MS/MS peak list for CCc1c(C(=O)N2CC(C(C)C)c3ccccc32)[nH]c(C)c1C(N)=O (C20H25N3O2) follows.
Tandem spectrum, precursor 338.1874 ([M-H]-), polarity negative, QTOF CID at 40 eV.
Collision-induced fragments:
strong [> 30 %]: m/z 160.113 [C11H14N-]; 177.067 [C9H9N2O2-]; 338.188 [C20H24N3O2-]; 134.061 [C8H8NO-]; 295.182 [C19H23N2O-]; 158.098 [C11H12N-]
medium [5–30 %]: m/z 108.082 [C7H10N-]; 144.082 [C10H10N-]; 151.088 [C8H11N2O-]; 320.177 [C20H22N3O-]; 116.051 [C8H6N-]
weak [≤ 5 %]: m/z 159.057 [C9H7N2O-]; 106.066 [C7H8N-]
